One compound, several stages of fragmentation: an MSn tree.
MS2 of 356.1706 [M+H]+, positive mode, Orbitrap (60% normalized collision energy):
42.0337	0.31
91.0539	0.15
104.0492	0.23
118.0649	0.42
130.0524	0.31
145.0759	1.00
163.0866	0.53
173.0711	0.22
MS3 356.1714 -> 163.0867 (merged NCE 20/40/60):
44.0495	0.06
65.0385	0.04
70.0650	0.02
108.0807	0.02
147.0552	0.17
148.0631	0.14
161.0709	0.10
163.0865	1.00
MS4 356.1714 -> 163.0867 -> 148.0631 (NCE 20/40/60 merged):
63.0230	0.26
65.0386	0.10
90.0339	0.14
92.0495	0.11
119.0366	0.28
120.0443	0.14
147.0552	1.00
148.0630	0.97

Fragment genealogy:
C18H22N5O3+ -(C9H11N3O2)-> C9H11N2O+ -(CH3)-> C8H8N2O+
formula: C18H21N5O3
smiles: O=C1NC2(CCN(C(=O)c3cc(C#N)cc(N(C)C)c3)CC2)C(=O)N1C
